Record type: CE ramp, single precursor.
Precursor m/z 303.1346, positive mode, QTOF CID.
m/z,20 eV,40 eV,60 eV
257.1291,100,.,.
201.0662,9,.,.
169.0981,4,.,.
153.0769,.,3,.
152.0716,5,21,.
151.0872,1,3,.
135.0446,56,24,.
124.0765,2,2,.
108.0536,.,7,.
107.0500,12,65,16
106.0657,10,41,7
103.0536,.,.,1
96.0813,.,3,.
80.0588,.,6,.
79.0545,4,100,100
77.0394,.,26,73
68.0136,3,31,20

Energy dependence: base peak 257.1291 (C15H17N2O2+) at low CE -> 79.0545 (C6H7+) at high CE.
Adduct: [M+H]+
Peak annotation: 257.1291 C15H17N2O2+, 152.0716 C8H10NO2+, 135.0446 C8H7O2+, 107.0500 C7H7O+, 106.0657 C7H8N+, 79.0545 C6H7+, 77.0394 C6H5+, 68.0136 C3H2NO+
Candidate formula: C16H18N2O4
Best-matching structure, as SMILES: CCC(C)c1cc(C(=O)NC(C(=O)O)c2ccccc2)on1
